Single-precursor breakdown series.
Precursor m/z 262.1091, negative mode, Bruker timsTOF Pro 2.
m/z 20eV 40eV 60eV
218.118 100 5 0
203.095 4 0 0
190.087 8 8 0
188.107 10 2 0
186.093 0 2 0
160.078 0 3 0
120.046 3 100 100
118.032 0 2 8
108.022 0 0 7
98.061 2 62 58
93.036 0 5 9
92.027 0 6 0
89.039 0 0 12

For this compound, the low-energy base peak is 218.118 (C13H16NO2-) and the high-energy base peak is 120.046 (C7H6NO-).
Adduct	[M-H]-
Formula	C14H17NO4
Smiles	COc1cc(CNC(=O)C2CCC2)ccc1C(=O)O
Name	4-[(cyclobutylformamido)methyl]-2-methoxybenzoic acid
